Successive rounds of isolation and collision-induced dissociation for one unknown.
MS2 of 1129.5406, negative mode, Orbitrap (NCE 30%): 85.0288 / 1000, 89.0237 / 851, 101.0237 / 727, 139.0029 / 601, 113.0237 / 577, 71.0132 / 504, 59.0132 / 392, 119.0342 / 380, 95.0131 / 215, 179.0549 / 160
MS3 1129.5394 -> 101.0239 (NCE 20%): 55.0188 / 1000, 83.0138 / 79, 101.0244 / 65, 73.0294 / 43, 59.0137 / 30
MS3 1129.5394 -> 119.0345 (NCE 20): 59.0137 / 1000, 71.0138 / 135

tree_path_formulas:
C55H85O24- -(C51H80O21)-> C4H5O3-
C55H85O24- -(C51H78O20)-> C4H7O4-
Adduct	[M-H]-
Formula	C55H86O24
Smiles	CC=C(C)C(=O)OC1C(OC(C)=O)C2(CO)C(O)CC3(C)C(=CCC4C5(C)CCC(OC6OC(C(=O)O)C(OC7OC(CO)C(O)C(O)C7O)C(O)C6OC6OC(CO)C(O)C(O)C6O)C(C)(CO)C5CCC43C)C2CC1(C)C
Name	beta-Escin
Reported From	Aesculus hippocastanum, Aesculus chinensis and others
